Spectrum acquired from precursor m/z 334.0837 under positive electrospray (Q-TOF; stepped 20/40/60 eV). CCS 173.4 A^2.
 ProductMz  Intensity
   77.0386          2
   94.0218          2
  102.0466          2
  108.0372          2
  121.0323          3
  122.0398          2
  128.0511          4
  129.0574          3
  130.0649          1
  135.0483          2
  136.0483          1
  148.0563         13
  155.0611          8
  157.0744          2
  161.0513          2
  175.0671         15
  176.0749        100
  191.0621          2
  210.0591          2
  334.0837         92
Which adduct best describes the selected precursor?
[M+H]+
What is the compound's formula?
C13H14F3N3O2S
Candidate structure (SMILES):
Cc1cnn(-c2ccc(S(=O)(=O)N(C)CC(F)F)cc2F)c1
